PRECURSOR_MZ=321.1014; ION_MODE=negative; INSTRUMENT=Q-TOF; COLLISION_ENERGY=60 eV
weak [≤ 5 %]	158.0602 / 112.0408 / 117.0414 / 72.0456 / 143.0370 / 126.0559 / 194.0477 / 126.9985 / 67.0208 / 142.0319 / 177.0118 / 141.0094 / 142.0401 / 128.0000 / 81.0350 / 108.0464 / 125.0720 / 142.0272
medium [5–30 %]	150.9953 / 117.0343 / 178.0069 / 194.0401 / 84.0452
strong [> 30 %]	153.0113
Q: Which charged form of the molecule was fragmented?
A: [M-H]-
Q: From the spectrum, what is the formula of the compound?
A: C16H19ClN2O3
Q: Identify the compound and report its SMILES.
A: CNC(=O)CCCC(=O)NC(C)c1cc2cc(Cl)ccc2o1
